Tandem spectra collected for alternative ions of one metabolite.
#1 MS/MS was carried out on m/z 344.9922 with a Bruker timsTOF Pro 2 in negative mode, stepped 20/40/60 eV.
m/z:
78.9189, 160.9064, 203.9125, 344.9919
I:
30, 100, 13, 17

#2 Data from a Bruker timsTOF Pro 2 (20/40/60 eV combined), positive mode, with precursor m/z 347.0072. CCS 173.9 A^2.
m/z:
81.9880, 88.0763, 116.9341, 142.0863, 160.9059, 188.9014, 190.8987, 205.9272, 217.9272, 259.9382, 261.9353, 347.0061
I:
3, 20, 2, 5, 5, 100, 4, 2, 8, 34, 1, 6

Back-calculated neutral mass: 345.9995 from 344.9922 as [M-H]-; 345.9999 from 347.0072 as [M+H]+.
- Formula: C12H15BrN2O3S
- Major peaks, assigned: from the [M-H]- precursor, 203.9125 C5H3BrNOS-, 160.9064 C4H2BrS-, 78.9189 Br-
- Predicted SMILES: O=C(NCCC(=O)N1CCOCC1)c1cc(Br)cs1
